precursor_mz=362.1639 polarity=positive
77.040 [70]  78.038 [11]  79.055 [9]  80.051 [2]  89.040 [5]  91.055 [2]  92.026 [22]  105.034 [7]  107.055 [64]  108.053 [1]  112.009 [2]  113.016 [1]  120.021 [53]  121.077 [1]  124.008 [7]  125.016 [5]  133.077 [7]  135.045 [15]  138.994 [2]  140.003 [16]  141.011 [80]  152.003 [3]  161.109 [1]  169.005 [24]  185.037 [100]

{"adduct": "[M+H]+", "formula": "C19H24ClN3O2", "fragments": "185.037 C9H10ClO2+; 141.011 C7H6ClO+; 77.040 C6H5+", "smiles": "COc1cc(CNC2CCN(c3ccccn3)CC2)cc(Cl)c1OC", "instrument": "Bruker timsTOF Pro 2", "collision_energy": "60 eV", "ccs": "180.9"}
